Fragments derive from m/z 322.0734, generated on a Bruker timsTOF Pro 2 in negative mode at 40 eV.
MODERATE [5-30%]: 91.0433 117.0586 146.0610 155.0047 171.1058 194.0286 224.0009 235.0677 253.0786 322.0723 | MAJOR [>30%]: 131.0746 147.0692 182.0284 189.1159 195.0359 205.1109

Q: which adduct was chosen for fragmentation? [M-H]-. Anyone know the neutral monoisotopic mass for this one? 323.0803. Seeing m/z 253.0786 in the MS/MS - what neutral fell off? CF3. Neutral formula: C13H16F3NO3S. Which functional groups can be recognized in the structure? alcohol, aniline nitrogen, benzene ring, trifluoromethyl. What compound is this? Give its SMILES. O=S(=O)(c1ccc(NC2CCC(O)CC2)cc1)C(F)(F)F.
